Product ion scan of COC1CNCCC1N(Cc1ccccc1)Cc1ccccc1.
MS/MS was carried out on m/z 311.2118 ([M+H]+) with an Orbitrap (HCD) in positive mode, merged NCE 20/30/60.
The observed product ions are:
LARGE [> 30 %]: m/z 84.0805 [C5H10N+], 91.0541 [C7H7+], 198.1277 [C14H16N+]
MEDIUM [5–30 %]: m/z 55.0542 [C4H7+], 82.0649 [C5H8N+], 85.0646 [C5H9O+], 114.0911 [C6H12NO+], 311.2128 [C20H27N2O+]
